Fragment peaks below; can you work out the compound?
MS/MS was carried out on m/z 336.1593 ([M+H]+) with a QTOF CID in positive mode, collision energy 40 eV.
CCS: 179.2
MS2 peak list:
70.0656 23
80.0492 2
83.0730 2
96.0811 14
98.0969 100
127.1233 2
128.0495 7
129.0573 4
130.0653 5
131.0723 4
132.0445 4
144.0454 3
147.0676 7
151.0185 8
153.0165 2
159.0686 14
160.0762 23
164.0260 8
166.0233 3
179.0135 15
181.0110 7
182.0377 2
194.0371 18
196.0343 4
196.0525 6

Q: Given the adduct [M+H]+, what is the neutral mass? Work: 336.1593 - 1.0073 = 335.1520 Da.
For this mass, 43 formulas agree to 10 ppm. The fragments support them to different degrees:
C21H21NO3 -0.4 ppm, 86%
C16H22ClN5O +2.2 ppm, 92%
C18H22FNO4 -3.8 ppm, 85%
m/z 127.1233 fits C7H15N2+ from C16H22ClN5O but has no sub-formula in C21H21NO3.
Looks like C16H22ClN5O is the answer: fragments fit, +2.2 ppm, RDBE 8.
Interpretation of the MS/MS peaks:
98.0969 C6H12N+, loss of C10H11ClN4O
96.0811 C6H10N+, loss of C10H13ClN4O
70.0656 C4H8N+, loss of C12H15ClN4O
Which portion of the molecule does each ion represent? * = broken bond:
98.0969 *C1CCN(C)CC1
96.0811 *C1CCN(C)CC1
Answer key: N-{[1-(2-chloro-5-methoxyphenyl)-1H-1,2,3-triazol-4-yl]methyl}-1-methylpiperidin-4-amine (C16H22ClN5O); SMILES COc1ccc(Cl)c(-n2cc(CNC3CCN(C)CC3)nn2)c1
